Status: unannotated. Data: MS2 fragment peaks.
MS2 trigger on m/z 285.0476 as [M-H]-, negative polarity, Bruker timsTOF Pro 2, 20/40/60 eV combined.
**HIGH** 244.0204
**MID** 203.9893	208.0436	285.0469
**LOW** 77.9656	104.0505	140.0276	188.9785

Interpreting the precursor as [M-H]- gives M = 285.0476 + 1.0073, i.e. 286.0549 Da.
There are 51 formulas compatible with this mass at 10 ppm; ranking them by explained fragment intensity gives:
C7H12F2N4O4S +0.5 ppm, 100%
C12H15ClN2O2S +2.1 ppm, 100%
C11H15N2O3PS +2.7 ppm, 100%
C10H14N4O2S2 -3.3 ppm, 100%
Product-ion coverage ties C12H15ClN2O2S with C10H14N4O2S2; formula assigned as C12H15ClN2O2S (+2.1 ppm, RDBE 6).
Interpreting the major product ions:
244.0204 C10H11ClNO2S-, loss of C2H3N
208.0436 C10H10NO2S-, loss of C2H4ClN
203.9893 C7H7ClNO2S-, loss of C5H7N
188.9785 C7H6ClO2S-, loss of C5H8N2
Annotated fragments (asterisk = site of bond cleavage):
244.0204 *C(CC)NS(=O)(=O)c1ccc(C)cc1Cl
208.0436 *c1cc(C)ccc1S(=O)(=O)NC(*)CC
203.9893 *NS(=O)(=O)c1ccc(C)cc1Cl
188.9785 *S(=O)(=O)c1ccc(C)cc1Cl
The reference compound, CCC(CC#N)NS(=O)(=O)c1ccc(C)cc1Cl, has the formula C12H15ClN2O2S.
